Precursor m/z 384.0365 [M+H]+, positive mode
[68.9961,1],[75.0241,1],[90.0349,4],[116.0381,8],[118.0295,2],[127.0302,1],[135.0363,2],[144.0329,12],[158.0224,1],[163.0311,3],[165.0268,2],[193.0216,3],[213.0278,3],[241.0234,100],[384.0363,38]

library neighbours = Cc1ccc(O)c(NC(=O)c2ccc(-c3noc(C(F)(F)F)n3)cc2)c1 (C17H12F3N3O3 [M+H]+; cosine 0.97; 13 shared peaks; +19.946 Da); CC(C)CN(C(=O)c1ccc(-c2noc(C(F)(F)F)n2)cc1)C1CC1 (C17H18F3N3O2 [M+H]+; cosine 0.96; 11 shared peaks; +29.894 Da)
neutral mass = 383.0285
candidate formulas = C16H9ClF3N3O3 (+2.0 ppm), C11H9N7O7S (+2.1 ppm), C20H12ClFNO2P (+3.7 ppm), C11H12F2N3O8P (-9.9 ppm); 181 CHNOPSFCl formulas within 10 ppm
formula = C16H9ClF3N3O3
smiles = O=C(Nc1cccc(Cl)c1O)c1ccc(-c2noc(C(F)(F)F)n2)cc1
instrument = Bruker timsTOF Pro 2
collision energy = 20/40/60 eV combined
ccs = 186.3
